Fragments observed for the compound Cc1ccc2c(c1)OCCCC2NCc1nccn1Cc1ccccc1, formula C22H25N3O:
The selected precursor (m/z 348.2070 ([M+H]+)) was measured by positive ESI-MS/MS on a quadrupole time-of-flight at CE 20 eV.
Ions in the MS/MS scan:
91.054: 3
161.097: 92
171.092: 49
188.119: 100
348.207: 6
